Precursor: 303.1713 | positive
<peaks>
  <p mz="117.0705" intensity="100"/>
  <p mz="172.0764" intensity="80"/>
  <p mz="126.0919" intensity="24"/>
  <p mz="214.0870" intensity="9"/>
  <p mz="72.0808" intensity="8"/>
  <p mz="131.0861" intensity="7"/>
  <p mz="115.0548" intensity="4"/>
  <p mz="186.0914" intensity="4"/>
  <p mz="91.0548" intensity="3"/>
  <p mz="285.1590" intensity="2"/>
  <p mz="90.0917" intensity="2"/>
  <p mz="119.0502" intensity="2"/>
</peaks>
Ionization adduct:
[M+H]+
Anyone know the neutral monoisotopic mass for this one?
302.1630
Which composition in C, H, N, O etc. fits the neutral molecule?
C17H22N2O3
Determine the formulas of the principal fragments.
214.0870 C13H12NO2+, 172.0764 C11H10NO+, 126.0919 C7H12NO+
What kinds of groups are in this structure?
amide, alcohol, benzene ring
Predicted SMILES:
c1(C)ccc(-c2cnc(CCC(=O)N(C)C(C)CO)o2)cc1
Instrument:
Bruker timsTOF Pro 2
CE:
40 eV
CCS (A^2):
178.2
